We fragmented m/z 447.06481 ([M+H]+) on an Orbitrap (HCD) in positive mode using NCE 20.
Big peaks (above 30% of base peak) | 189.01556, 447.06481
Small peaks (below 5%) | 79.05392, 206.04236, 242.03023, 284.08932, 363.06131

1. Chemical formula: C18H17F3N2O4S2
2. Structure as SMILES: O=C(c1ccc(OC(F)(F)F)cc1)N1CC2CC1CC2NS(=O)(=O)c1cccs1
